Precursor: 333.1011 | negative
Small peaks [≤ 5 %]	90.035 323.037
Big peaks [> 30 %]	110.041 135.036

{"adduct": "[M-H]-", "formula": "C15H15FN4O4", "rdbe": "10", "groups": "carboxylic acid; amide; benzene ring; morpholine; aryl fluoride", "name": "2-{4-[2-(4-fluorophenyl)-2H-1,2,3-triazole-4-carbonyl]morpholin-3-yl}acetic acid", "smiles": "O=C(O)CC1COCCN1C(=O)c1cnn(-c2ccc(F)cc2)n1", "instrument": "Bruker timsTOF Pro 2", "collision_energy": "60 eV", "ccs": "184.4"}
